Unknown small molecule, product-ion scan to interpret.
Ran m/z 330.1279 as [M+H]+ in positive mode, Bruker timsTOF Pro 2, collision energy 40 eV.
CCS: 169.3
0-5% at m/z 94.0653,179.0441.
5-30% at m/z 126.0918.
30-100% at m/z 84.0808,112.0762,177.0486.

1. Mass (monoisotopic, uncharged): 329.1198
2. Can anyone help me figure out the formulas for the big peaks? 177.0486 C9H9N2S+; 126.0918 C7H12NO+; 112.0762 C6H10NO+; 94.0653 C6H8N+; 84.0808 C5H10N+
3. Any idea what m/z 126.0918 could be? C7H12NO+
4. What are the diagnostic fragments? 84.0808 = tetrahydropyridinium (piperidine type)
5. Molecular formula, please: C17H19N3O2S
6. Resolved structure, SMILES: CC(=O)N1CCC(C(=O)Nc2cccc(-c3nccs3)c2)CC1
